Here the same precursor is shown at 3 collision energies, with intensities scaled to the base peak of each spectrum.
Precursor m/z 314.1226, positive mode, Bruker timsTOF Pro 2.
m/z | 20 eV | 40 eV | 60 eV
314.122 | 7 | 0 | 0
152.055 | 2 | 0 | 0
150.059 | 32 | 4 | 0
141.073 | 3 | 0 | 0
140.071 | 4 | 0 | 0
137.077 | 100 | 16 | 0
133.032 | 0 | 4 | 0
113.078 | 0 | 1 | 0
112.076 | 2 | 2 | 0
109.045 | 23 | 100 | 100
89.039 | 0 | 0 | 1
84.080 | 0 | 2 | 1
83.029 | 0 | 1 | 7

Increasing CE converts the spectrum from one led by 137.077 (C9H10F+) to one led by 109.045 (C7H6F+).
How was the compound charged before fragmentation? [M+H]+. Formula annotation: C15H20FNO3S. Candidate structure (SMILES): CCC(C(=O)NC1CCS(=O)(=O)CC1)c1ccc(F)cc1. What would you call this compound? N-(1,1-dioxo-1lambda6-thian-4-yl)-2-(4-fluorophenyl)butanamide.
